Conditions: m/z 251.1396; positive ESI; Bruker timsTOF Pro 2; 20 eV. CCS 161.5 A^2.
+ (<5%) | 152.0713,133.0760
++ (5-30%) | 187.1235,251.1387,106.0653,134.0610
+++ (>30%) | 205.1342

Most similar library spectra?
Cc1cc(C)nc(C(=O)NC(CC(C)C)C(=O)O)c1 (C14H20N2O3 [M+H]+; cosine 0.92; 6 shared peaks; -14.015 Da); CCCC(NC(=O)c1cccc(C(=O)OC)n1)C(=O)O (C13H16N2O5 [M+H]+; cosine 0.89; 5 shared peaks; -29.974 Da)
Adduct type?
[M+H]+
Candidate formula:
C13H18N2O3
Assign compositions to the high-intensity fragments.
205.1342 C12H17N2O+, 187.1235 C12H15N2+, 134.0610 C8H8NO+, 106.0653 C7H8N+
Calculate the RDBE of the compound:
6
Report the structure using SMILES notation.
c1cnc(C(=O)NC(C(=O)O)C(C)C)cc1CC
